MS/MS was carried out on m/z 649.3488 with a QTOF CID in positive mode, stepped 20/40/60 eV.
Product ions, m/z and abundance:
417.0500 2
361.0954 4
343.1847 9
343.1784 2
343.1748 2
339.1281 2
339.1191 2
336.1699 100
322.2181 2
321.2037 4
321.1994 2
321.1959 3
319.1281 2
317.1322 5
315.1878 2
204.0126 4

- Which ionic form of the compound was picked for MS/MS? [2M+Na]+
- Molecular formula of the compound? C18H23N3O2
